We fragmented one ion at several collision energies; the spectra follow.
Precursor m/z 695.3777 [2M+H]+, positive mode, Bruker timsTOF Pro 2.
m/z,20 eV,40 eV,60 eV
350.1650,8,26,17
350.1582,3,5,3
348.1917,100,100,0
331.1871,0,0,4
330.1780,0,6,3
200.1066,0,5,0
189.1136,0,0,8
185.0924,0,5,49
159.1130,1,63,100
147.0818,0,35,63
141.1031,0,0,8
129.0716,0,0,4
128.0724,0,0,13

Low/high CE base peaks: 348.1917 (C18H26N3O4+) / 159.1130 (C7H15N2O2+).
1. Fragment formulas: 348.1917 C18H26N3O4+; 185.0924 C8H13N2O3+; 159.1130 C7H15N2O2+; 147.0818 C10H11O+; 128.0724 C6H10NO2+
2. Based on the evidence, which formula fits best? C18H25N3O4
3. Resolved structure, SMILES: CNC(=O)CC1CN(C(=O)NCc2ccc3c(c2)CCOC3)CC1O
